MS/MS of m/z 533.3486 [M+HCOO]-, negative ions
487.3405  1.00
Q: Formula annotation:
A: C30H48O5
Q: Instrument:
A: Orbitrap ID-X
Q: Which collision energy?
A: NCE 20%
